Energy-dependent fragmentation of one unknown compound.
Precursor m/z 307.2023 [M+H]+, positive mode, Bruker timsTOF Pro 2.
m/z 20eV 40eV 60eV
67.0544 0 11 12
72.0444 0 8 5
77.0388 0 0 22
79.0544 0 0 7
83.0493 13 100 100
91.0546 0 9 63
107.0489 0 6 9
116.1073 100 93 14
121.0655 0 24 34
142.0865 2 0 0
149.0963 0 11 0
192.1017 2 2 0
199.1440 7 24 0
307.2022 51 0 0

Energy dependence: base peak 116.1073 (C6H14NO+) at low CE -> 83.0493 (C5H7O+) at high CE.
fragments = 199.1440 C10H19N2O2+; 149.0963 C10H13O+; 121.0655 C8H9O+; 116.1073 C6H14NO+; 91.0546 C7H7+; 83.0493 C5H7O+; 77.0388 C6H5+; 67.0544 C5H7+
formula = C17H26N2O3
smiles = Cc1ccc(OCC(C)NC(=O)N(C)CC2CCOC2)cc1
